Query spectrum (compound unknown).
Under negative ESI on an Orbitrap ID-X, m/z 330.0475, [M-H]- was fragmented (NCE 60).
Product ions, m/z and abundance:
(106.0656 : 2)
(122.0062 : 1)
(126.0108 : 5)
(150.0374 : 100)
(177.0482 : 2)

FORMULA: C16H14ClN3OS
SMILES: N#Cc1c(NC(=O)Nc2cccc(Cl)c2)sc2c1CCCC2
NAME: 1-(3-chlorophenyl)-3-(3-cyano-4,5,6,7-tetrahydro-1-benzothiophen-2-yl)urea
